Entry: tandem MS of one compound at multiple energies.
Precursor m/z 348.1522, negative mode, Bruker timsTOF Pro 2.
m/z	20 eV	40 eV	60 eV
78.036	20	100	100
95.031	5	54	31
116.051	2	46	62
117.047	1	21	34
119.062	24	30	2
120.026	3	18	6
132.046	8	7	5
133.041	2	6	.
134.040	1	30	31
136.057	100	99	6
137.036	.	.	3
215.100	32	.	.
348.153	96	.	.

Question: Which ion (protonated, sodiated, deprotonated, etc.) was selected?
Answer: [M-H]-
Question: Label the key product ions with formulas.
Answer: 215.100 C13H12FN2-; 136.057 C8H7FN-; 134.040 C8H5FN-; 119.062 C7H7N2-; 116.051 C8H6N-; 95.031 C6H4F-
Question: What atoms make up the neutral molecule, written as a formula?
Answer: C21H20FN3O
Question: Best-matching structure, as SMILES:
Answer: Cc1ccccc1NC(=O)N(C)C(c1ccc(F)cc1)c1cccnc1
